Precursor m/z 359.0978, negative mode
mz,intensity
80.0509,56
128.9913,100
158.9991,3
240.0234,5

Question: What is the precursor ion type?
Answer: [M-H]-
Question: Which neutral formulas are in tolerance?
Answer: C16H19ClF2N2O3 (-0.4 ppm), C12H18ClFN8S (+0.9 ppm), C13H20ClF3N2O4 (-3.6 ppm), C14H24ClF2O4P (-5.0 ppm), C21H17N2O2P (+6.4 ppm); 111 CHNOPSFCl formulas within 10 ppm
Question: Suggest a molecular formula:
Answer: C16H19ClF2N2O3
Question: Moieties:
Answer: alcohol; urea; benzene ring; pyrrolidine; aryl fluoride; aryl chloride
Question: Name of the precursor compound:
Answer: rac-N-[(2R,3S)-2-(4-chloro-3-fluorophenyl)oxolan-3-yl]-3-fluoro-3-(hydroxymethyl)pyrrolidine-1-carboxamide
Question: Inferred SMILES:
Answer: O=C(NC1CCOC1c1ccc(Cl)c(F)c1)N1CCC(F)(CO)C1
Question: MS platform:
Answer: Bruker timsTOF Pro 2
Question: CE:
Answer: 40 eV
Question: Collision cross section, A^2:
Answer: 178.9
